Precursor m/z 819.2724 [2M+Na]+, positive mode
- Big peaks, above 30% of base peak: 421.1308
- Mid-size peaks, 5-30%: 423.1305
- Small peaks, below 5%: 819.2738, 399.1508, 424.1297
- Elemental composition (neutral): C20H22N4O3S
- MS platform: Bruker timsTOF Pro 2
- Which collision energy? 20/40/60 eV combined
- Collision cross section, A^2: 270.4
